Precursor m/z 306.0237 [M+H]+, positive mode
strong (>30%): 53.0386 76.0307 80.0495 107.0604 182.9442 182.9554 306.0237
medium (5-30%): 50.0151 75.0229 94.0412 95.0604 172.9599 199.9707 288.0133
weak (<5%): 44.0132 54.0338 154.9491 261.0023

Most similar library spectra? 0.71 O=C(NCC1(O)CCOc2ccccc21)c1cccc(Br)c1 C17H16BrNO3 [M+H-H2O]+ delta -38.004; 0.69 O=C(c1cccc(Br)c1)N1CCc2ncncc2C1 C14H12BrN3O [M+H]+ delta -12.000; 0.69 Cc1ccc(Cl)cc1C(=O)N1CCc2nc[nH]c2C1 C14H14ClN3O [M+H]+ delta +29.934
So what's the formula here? C13H12BrN3O
Can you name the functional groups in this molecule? amide, benzene ring, imidazole, aryl bromide
SMILES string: O=C(c1ccc(Br)cc1)N1CCc2nc[nH]c2C1
MS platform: Orbitrap ID-X, MSn scans merged into one pseudo-MS2
Energy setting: stepped or merged NCE 20/30/40/60
